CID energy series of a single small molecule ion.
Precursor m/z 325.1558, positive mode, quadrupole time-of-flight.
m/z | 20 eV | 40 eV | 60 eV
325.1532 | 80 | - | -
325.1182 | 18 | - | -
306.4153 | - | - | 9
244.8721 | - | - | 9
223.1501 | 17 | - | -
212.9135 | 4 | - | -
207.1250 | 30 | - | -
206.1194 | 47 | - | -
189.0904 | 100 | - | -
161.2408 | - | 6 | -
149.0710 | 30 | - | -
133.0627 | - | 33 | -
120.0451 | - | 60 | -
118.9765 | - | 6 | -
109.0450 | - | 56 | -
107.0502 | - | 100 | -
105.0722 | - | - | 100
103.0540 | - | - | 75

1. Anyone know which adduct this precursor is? [M+H-NH3]+
2. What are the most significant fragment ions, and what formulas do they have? 207.1250 C12H17NO2+; 206.1194 C12H16NO2+; 189.0904 C12H13O2+; 149.0710 C8H9N2O+; 120.0451 C7H6NO+; 107.0502 C7H7O+; 103.0540 C8H7+
3. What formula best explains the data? C19H23N3O3
4. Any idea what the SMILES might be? CCOc1ccc(CC(CNC(=O)Nc2ccccc2)C(N)=O)cc1
